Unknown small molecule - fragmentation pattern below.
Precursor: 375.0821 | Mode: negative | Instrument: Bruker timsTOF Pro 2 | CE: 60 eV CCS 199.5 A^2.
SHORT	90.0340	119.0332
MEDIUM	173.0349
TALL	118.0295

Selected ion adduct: [M-H]-. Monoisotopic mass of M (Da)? 376.0893. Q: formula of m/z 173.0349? C9H5N2O2-. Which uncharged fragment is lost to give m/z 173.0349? C9H11FO2S. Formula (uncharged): C18H17FN2O4S. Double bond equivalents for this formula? 11. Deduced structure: COc1ccc(-c2noc(CS(=O)(=O)C(C)c3ccccc3F)n2)cc1. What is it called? 5-{[1-(2-fluorophenyl)ethanesulfonyl]methyl}-3-(4-methoxyphenyl)-1,2,4-oxadiazole.
